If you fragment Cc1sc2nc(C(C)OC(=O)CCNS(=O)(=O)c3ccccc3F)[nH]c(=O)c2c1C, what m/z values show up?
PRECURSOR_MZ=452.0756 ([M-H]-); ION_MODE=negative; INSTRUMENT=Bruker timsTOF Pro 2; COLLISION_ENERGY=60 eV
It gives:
[205.0446,999], [174.0036,449], [153.9970,347], [77.9654,201], [110.0412,188], [179.0281,86], [203.0292,38], [223.0546,24]
